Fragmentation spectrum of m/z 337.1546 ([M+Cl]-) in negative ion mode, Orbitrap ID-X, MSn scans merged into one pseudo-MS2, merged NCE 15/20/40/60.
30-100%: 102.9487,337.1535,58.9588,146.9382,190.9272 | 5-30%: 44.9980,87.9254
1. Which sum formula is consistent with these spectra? C15H22N6O
